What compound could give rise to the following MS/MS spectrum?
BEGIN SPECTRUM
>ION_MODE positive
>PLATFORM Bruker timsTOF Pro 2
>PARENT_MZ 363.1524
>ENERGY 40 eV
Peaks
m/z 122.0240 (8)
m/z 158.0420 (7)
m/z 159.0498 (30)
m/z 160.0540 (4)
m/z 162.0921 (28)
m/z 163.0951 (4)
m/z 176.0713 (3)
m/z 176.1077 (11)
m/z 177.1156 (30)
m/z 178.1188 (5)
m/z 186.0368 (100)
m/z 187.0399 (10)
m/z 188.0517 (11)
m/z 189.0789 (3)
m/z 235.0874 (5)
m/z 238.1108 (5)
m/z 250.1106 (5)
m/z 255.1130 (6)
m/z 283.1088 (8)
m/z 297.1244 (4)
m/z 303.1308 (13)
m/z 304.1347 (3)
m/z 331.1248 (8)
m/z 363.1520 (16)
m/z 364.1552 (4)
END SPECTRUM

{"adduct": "[M+H]+", "formula": "C19H20F2N2O3", "rdbe": "10", "groups": "amide; methoxy; benzene ring; pyridine", "smiles": "COc1ccc(C)c2c1N(C(=O)c1ccc(OCC(F)F)nc1)CCC2"}
